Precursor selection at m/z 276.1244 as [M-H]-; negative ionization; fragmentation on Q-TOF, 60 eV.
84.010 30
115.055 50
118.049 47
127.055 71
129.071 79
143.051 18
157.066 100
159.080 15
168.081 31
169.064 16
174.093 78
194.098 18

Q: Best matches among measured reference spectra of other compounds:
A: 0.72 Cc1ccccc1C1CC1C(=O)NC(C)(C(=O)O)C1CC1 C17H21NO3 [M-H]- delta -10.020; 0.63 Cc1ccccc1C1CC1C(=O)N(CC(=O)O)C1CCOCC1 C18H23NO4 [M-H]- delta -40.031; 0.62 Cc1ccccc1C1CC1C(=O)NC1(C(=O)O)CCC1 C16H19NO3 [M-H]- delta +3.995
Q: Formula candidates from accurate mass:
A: C15H19NO4 (+1.0 ppm), C13H21F2NOS (+1.7 ppm), C9H20N5O3P (+4.7 ppm), C10H19F4NO3 (+5.7 ppm); 15 CHNOPSFCl formulas within 10 ppm
Q: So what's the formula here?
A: C15H19NO4
Q: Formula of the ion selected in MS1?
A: C15H18NO4-
Q: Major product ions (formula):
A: 174.093 C11H12NO-; 168.081 C12H10N-; 157.066 C11H9O-; 129.071 C10H9-; 127.055 C10H7-; 118.049 C4H8NO3-; 115.055 C9H7-; 84.010 C3H2NO2-
Q: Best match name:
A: 2-hydroxy-2-methyl-3-[(1,2,3,4-tetrahydronaphthalen-2-yl)formamido]propanoic acid
Q: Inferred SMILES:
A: C(=O)(O)C(C)(O)CNC(=O)C1CCc2ccccc2C1
